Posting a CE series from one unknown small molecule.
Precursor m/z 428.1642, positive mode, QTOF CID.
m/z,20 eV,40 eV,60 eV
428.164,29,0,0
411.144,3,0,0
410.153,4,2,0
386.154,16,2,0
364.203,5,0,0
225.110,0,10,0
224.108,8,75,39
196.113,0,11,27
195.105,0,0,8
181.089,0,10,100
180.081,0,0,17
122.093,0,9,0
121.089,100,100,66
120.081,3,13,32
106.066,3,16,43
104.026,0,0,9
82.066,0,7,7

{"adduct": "[M+H]+", "fragments": "386.154 C20H24N3O3S+; 180.081 C13H10N+; 121.089 C8H11N+; 120.081 C8H10N+; 106.066 C7H8N+", "formula": "C22H25N3O4S", "name": "N-(3,4-dimethylphenyl)-4-{4-oxo-3,9-diazabicyclo[4.2.1]nonane-9-carbonyl}benzene-1-sulfonamide", "smiles": "O=S(=O)(Nc1ccc(C)c(C)c1)c1ccc(C(=O)N2C3CCC2CC(=O)NC3)cc1"}
